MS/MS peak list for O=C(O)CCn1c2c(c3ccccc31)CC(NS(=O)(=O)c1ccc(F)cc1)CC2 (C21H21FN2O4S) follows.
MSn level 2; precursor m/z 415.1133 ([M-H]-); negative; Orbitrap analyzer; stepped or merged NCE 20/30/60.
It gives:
110.041 13
174.003 100 C6H5FNO2S-
269.081 4
281.998 2
325.016 18
343.091 46
415.112 50 C21H20FN2O4S-
